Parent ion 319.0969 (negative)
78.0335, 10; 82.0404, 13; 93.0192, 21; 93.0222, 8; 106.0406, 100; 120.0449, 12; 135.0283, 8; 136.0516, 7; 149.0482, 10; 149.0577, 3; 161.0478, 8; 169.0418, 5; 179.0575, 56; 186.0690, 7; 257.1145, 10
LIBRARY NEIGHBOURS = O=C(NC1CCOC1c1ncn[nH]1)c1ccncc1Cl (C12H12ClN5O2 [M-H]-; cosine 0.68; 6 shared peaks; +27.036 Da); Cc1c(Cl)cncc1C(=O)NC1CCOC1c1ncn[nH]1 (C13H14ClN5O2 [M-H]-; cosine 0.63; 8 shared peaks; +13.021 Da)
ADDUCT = [M-H]-
FORMULA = C15H17ClN4O2
FRAGMENTS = 257.1145 C14H15N3O2-; 179.0575 C7H7N4O2-; 169.0418 C9H10ClO-; 161.0478 C7H5N4O-; 136.0516 C6H6N3O-; 106.0406 C5H4N3-; 82.0404 C3H4N3-
SMILES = Cc1cc(Cl)c(C(=O)NC2CCOC2c2ncn[nH]2)cc1C
NAME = 2-chloro-4,5-dimethyl-N-[(2R,3S)-2-(1H-1,2,4-triazol-5-yl)oxolan-3-yl]benzamide
INSTRUMENT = Bruker timsTOF Pro 2
COLLISION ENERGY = 60 eV
CCS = 176.9
